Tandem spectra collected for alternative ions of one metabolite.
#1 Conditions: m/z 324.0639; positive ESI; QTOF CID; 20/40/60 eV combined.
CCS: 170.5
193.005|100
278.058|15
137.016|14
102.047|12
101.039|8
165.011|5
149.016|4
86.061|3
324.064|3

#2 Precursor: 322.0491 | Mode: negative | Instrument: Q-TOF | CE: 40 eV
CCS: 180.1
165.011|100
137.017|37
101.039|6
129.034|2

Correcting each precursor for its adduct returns 323.0566 from 324.0639 as [M+H]+, 323.0564 from 322.0491 as [M-H]-.
formula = C15H14ClNO5
fragments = from the [M+H]+ precursor, 278.058 C14H13ClNO3+; 193.005 C10H6ClO2+; 137.016 C8H6Cl+; 102.047 C8H6+; 101.039 C8H5+
smiles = Cc1c(C(=O)N2CCOCC2C(=O)O)oc2ccc(Cl)cc12
